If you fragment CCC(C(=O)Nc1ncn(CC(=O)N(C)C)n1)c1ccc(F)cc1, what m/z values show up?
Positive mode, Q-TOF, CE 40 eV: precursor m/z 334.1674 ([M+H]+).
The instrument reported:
strong (>30%): 86.0601 [C4H8NO+] 109.0451 [C7H6F+] 170.1041 [C6H12N5O+]
medium (5-30%): 97.0512 [C3H5N4+] 100.0870 125.0462 [C4H5N4O+] 137.0766 [C9H10F+] 180.0881 [C7H10N5O+]
